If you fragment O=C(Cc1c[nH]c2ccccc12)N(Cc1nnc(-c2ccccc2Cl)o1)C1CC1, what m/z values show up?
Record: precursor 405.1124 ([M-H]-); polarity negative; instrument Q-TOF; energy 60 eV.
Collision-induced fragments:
<mz_array>116.0503 128.0505 167.0625 132.0463 182.0469 154.0545 128.0477 143.0606 183.0550 156.0599 192.0575</mz_array>
<intensity_array>100 41 22 20 18 14 12 12 10 9 8</intensity_array>
<label>"C8H6N-" "C9H6N-" "" "" "" "C10H6N2-" "" "C9H7N2-" "C11H7N2O-" "" "C12H6N3-"</label>
